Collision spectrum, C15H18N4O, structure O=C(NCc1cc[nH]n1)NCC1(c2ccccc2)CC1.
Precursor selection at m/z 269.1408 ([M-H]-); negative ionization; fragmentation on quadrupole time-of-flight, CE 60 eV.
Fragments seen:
   Peak m/z  norm. int.
=======================
    96.0559        1.00
    67.0303        0.25
    80.0513        0.09
    79.0301        0.07
    80.0373        0.06
Ion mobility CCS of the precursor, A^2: 164.3
